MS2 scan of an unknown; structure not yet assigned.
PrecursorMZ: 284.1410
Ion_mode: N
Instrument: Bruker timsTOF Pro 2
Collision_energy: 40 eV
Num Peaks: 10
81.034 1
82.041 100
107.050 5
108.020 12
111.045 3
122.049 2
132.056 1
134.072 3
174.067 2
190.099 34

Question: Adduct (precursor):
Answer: [M-H]-
Question: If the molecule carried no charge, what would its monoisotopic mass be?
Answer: 285.1477
Question: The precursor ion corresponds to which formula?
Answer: C16H18N3O2-
Question: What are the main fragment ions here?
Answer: 190.099 C10H12N3O-; 108.020 C4H2N3O-; 107.050 C7H7O-; 82.041 C3H4N3-
Question: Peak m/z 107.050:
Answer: C7H7O-
Question: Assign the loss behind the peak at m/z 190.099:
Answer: C6H6O
Question: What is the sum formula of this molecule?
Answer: C16H19N3O2
Question: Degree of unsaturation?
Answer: 9
Question: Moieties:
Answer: amide; furan; pyrazole
Question: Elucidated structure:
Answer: Cc1ccc(Cn2nccc2NC(=O)CC2C=CCC2)o1
